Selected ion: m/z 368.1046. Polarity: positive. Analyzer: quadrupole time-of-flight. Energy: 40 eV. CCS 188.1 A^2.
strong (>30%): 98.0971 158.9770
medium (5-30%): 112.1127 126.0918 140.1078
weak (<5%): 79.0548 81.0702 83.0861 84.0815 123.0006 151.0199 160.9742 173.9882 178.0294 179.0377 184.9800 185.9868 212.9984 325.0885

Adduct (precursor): [M+H]+. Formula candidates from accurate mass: C16H19Cl2N5O (+1.8 ppm), C14H12F3N7O2 (-8.5 ppm), C16H24Cl2FNOS (+9.1 ppm); 122 CHNOPSFCl formulas within 10 ppm. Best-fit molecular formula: C16H19Cl2N5O. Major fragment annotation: 158.9770 C7H5Cl2+; 140.1078 C8H14NO+; 126.0918 C7H12NO+; 112.1127 C7H14N+; 98.0971 C6H12N+. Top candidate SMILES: CC1CCCCN1C(=O)Cn1nnc(Cc2ccc(Cl)c(Cl)c2)n1.
